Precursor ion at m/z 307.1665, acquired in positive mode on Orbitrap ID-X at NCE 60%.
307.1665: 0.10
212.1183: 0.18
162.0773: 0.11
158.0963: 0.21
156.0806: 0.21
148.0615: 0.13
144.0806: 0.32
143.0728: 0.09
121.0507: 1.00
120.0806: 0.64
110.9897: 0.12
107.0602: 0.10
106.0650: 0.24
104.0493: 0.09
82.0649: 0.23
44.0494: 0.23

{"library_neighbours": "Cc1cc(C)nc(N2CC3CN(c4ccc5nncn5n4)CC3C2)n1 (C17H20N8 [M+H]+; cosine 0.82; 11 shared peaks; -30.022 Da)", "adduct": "[M+H]+", "formula": "C17H18N6", "smiles": "c1ccc(N2CC3CN(c4ccc5nncn5n4)CC3C2)cc1"}
